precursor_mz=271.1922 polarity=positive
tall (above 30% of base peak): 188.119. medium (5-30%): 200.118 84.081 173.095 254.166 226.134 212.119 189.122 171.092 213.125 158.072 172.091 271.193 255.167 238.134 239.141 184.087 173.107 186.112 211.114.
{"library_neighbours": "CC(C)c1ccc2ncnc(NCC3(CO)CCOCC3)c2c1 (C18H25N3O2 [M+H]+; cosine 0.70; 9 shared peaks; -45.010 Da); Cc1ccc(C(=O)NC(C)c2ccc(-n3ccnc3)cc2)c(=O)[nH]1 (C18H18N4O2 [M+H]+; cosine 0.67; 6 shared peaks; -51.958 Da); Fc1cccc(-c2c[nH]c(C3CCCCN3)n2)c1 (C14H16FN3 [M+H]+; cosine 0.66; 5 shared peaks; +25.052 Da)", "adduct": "[M+H]+", "candidate_formulas": "C16H22N4 (+1.8 ppm), C13H23FN4O (-2.5 ppm), C10H24F2N4O2 (-6.7 ppm), C15H26O4 (+6.7 ppm); 5 CHNOPSFCl formulas within 10 ppm", "formula": "C16H22N4", "name": "1-[6-(propan-2-yl)quinazolin-4-yl]piperidin-3-amine", "smiles": "n1cnc2ccc(C(C)C)cc2c1N1CCCC(N)C1", "instrument": "Bruker timsTOF Pro 2", "collision_energy": "40 eV", "ccs": "166.0"}
